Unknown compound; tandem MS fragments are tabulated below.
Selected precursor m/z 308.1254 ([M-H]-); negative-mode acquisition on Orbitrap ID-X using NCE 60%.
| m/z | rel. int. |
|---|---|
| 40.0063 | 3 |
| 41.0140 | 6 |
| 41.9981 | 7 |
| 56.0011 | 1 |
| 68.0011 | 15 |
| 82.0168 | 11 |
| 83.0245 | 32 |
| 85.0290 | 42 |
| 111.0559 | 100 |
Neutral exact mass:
309.1325
Precursor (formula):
C14H18N3O5-
Write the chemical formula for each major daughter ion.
111.0559 C5H7N2O-, 85.0290 C4H5O2-, 83.0245 C3H3N2O-, 82.0168 C3H2N2O-, 68.0011 C2N2O-, 41.9981 CNO-, 41.0140 CHN2-, 40.0063 CN2-
Which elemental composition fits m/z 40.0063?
CN2-
Identify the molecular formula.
C14H19N3O5
Hydrogen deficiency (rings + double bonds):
7
Suggested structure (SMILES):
CC(C)c1nc(C2CN(C(=O)C3(C(=O)O)CC3)CCO2)no1
